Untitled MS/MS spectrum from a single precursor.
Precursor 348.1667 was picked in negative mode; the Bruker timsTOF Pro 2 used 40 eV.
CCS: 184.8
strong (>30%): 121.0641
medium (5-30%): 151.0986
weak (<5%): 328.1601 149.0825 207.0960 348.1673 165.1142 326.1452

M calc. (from [M-H]-): 348.1667 + 1.0073 = 349.1740 Da
Elemental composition C17H24FN5S (+0.9 ppm, RDBE 8), picked from 34 formulas within 10 ppm.
Working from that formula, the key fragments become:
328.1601 C17H22N5S-, loss of hydrogen fluoride (FH)
207.0960 C11H15N2S-, loss of C6H8FN3
151.0986 C7H11N4-, loss of C10H12FNS
149.0825 C7H9N4-, loss of C10H14FNS
121.0641 C6H7N3-, loss of C11H16FN2S
Each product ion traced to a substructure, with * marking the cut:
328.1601 *C1CC(CN(C)Cc2nc(C3CC3)n[nH]2)N(Cc2cccs2)C1
207.0960 *C1CC(CN(*)C)N(Cc2cccs2)C1
151.0986 *N(C)Cc1nc(C2CC2)n[nH]1
149.0825 *N(C)Cc1nc(C2CC2)n[nH]1
So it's s1cccc1CN1CC(F)CC1CN(C)Cc1nc(C2CC2)n[nH]1, which fits C17H24FN5S.
